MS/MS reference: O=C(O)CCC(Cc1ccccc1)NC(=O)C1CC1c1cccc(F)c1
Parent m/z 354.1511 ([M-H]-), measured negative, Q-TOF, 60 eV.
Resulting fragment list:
m/z int label
82.0292 25 C4H4NO-
91.0541 76 C7H7-
95.0293 15 C6H4F-
115.0547 46 C9H7-
133.0469 38
135.0604 93 C9H8F-
161.0401 100
189.0678 17
CCS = 195.5
